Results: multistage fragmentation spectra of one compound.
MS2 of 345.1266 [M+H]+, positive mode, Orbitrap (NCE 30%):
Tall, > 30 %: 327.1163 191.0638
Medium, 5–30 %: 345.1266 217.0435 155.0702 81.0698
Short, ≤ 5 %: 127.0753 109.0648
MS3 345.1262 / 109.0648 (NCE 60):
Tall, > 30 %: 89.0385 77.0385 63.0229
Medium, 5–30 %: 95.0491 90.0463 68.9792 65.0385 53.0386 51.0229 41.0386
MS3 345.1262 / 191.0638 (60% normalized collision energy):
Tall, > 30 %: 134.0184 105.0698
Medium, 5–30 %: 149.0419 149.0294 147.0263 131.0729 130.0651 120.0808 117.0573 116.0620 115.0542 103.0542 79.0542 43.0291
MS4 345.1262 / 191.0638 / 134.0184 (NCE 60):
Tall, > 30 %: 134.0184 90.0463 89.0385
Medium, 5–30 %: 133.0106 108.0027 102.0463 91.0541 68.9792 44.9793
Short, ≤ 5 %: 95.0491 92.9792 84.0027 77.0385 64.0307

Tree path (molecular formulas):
C18H21N2O3S+, minus C11H12N2O2S gives C7H9O+
C18H21N2O3S+, minus C8H10O3 gives C10H11N2S+
formula	C18H20N2O3S
smiles	C1CCCC(C(=O)O)C1C(=O)Nc1nc(-c2ccc(C)cc2)cs1
